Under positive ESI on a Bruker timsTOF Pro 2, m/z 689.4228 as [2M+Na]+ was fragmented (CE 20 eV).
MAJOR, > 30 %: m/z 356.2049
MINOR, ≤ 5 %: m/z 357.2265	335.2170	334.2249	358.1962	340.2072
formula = C17H27N5O2
